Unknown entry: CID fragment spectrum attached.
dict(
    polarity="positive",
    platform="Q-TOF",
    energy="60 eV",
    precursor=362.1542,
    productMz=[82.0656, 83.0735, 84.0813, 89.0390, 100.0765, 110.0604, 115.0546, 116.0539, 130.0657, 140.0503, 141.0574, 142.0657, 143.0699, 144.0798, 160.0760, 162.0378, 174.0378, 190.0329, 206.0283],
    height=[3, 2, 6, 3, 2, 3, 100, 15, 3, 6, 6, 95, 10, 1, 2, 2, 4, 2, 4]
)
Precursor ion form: [M+H]+
Major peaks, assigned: 206.0283 C10H8NO2S+; 142.0657 C10H8N+; 140.0503 C10H6N+; 130.0657 C9H8N+; 84.0813 C5H10N+
Suggest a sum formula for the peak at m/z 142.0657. C10H8N+
Which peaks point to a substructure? 84.0813 = tetrahydropyridinium (piperidine type)
From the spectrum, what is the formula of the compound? C18H23N3O3S
How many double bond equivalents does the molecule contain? 9
Functional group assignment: amide, sulfonamide, benzene ring, pyridine, piperidine
Can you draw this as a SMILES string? c1ccc2cc(C)cnc2c1S(=O)(=O)N1CCCC(C(=O)N(C)C)C1
